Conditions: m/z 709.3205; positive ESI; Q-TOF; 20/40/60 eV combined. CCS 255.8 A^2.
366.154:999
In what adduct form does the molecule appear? [2M+Na]+. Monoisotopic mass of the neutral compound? 343.1644. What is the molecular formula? C17H21N5O3. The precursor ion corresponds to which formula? C34H42N10NaO6+. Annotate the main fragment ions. 366.154 C17H21N5NaO3+.
